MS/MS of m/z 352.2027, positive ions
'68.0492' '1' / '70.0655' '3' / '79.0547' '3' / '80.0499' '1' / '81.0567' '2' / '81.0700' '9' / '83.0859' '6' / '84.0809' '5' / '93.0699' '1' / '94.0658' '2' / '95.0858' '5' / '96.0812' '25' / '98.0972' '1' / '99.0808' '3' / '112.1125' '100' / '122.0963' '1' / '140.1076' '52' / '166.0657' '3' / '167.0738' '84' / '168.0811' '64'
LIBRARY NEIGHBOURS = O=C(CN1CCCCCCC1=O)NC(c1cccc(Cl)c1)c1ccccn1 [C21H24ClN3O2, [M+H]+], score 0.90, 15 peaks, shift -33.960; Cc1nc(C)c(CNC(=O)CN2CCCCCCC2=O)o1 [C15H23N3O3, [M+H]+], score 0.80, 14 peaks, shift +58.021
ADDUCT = [M+H]+
CANDIDATE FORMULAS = C13H27ClFN7O (+1.3 ppm), C21H25N3O2 (+2.1 ppm), C16H26ClN7 (+4.6 ppm), C16H23F2N7 (-8.2 ppm); 32 CHNOPSFCl formulas within 10 ppm
FORMULA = C21H25N3O2
PRECURSOR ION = C21H26N3O2+
FRAGMENTS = 168.0811 C12H10N+; 167.0738 C12H9N+; 140.1076 C8H14NO+; 112.1125 C7H14N+; 96.0812 C6H10N+
SMILES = O=C(CN1CCCCCCC1=O)NC(c1ccccc1)c1ccccn1
INSTRUMENT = Bruker timsTOF Pro 2
COLLISION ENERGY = 60 eV
CCS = 185.1
